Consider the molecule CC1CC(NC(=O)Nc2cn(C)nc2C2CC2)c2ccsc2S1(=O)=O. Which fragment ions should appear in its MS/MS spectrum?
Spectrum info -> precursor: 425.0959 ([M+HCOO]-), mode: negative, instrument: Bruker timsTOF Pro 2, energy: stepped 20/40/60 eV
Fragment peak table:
379.091 : 100; 152.054 : 47; 82.997 : 39; 315.129 : 36; 146.958 : 26; 241.996 : 26; 178.034 : 16; 198.989 : 9; 136.087 : 6; 162.067 : 4; 144.045 : 4; 135.027 : 3; 121.065 : 3; 216.016 : 2
